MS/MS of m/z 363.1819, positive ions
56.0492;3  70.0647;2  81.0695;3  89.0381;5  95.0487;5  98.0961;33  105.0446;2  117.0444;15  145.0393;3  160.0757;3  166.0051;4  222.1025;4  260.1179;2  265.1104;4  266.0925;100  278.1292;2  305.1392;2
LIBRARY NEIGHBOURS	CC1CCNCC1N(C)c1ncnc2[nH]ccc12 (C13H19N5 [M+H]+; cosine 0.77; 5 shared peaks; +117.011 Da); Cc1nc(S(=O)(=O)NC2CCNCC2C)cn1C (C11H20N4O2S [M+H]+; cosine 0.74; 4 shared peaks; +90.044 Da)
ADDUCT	[M+H]+
FORMULA	C21H22N4O2
SMILES	c1ccccc1-c1nc(C(=O)N2CC(C)OC(C)C2)nn1-c1ccccc1
INSTRUMENT	Orbitrap ID-X
COLLISION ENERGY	45% (normalized)
